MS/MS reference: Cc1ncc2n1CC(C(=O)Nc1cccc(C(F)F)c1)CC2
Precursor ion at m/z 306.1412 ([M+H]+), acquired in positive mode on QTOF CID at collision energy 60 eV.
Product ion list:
peak_mz=77.038; h=24; assignment=C6H5+ / peak_mz=80.050; h=20; assignment=C5H6N+ / peak_mz=82.065; h=13; assignment=C5H8N+ / peak_mz=94.065; h=48; assignment=C6H8N+ / peak_mz=95.061; h=100; assignment=C5H7N2+ / peak_mz=96.068; h=24; assignment=C5H8N2+ / peak_mz=109.045; h=15; assignment=C7H6F+ / peak_mz=109.076; h=15; assignment=C6H9N2+ / peak_mz=121.076; h=15; assignment=C7H9N2+ / peak_mz=122.040; h=15; assignment=C7H5FN+ / peak_mz=123.092; h=29; assignment=C7H11N2+ / peak_mz=127.036; h=86; assignment=C7H5F2+ / peak_mz=133.076; h=14; assignment=C8H9N2+ / peak_mz=135.092; h=78; assignment=C8H11N2+ / peak_mz=142.047; h=46; assignment=C7H6F2N+ / peak_mz=156.062; h=74; assignment=C8H8F2N+
CCS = 174.7
